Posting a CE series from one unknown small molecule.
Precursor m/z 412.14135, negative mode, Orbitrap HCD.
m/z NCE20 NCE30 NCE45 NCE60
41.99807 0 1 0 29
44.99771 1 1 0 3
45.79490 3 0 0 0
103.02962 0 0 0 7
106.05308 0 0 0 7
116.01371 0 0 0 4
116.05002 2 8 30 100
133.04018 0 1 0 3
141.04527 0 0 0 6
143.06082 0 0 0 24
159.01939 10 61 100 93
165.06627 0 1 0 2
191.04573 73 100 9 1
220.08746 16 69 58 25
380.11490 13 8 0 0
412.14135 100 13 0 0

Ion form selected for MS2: [M-H]-
Molecular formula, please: C23H19N5O3
Structure, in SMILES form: COC(=O)Nc1ccc(NC(=O)c2cn(-c3ccccc3)nc2-c2cccnc2)cc1
